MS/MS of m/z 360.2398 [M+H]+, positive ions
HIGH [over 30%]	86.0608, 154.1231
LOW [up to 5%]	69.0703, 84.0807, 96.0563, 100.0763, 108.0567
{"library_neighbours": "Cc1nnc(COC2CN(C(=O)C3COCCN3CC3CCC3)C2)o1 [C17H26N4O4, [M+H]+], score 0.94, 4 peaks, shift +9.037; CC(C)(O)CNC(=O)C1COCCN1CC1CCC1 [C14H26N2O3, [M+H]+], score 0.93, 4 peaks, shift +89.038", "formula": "C19H29N5O2", "fragments": "154.1231 C9H16NO+, 86.0608 C4H8NO+, 84.0807 C5H10N+", "name": "N-{1-[4-(cyclobutylmethyl)morpholine-3-carbonyl]piperidin-4-yl}pyridazin-3-amine", "smiles": "O=C(C1COCCN1CC1CCC1)N1CCC(Nc2cccnn2)CC1", "instrument": "Bruker timsTOF Pro 2", "collision_energy": "60 eV", "ccs": "181.7"}
